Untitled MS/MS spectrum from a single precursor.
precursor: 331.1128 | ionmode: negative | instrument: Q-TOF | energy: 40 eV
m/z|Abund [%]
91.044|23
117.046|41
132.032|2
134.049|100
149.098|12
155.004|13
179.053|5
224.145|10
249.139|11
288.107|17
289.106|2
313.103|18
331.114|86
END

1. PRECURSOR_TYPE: [M-H]-
2. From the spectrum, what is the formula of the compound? C17H20N2O3S
3. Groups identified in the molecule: amide, aniline nitrogen, sulfonamide, benzene ring
4. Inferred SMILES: Cc1cc(C)c(C)c(S(=O)(=O)Nc2ccccc2C(N)=O)c1C
